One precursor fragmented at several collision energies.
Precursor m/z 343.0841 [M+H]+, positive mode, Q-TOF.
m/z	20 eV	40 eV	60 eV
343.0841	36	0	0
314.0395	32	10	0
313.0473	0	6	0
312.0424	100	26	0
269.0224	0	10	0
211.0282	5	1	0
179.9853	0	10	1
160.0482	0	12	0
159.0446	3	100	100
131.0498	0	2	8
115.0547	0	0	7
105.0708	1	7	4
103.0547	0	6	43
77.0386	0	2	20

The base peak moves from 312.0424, C17H11ClNO3+, at the lowest energy to 159.0446, C10H7O2+, at the highest.
{"formula": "C18H15ClN2O3", "smiles": "c1cc(Cl)c(C(=O)NC)cc1NC(=O)c1oc2ccccc2c1C"}
